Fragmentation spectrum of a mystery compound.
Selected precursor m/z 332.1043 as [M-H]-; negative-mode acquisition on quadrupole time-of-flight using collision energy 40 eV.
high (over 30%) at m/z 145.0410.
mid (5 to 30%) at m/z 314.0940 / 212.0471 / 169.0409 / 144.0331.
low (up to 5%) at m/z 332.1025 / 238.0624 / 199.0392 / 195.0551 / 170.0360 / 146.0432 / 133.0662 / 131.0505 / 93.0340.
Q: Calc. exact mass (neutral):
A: 333.1113
Q: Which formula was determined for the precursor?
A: C19H14N3O3-
Q: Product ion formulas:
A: 314.0940 C19H12N3O2-, 145.0410 C8H5N2O-, 144.0331 C8H4N2O-
Q: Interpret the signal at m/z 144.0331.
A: C8H4N2O-
Q: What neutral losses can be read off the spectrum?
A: H2O (water) to 314.0940
Q: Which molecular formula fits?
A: C19H15N3O3
Q: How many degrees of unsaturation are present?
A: 14
Q: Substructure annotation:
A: amide, benzene ring, furan, pyrimidine
Q: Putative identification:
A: N-[(3-methyl-1-benzofuran-2-yl)methyl]-4-oxo-3,4-dihydroquinazoline-2-carboxamide
Q: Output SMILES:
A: c1cccc2c(=O)[nH]c(C(=O)NCc3oc4ccccc4c3C)nc12
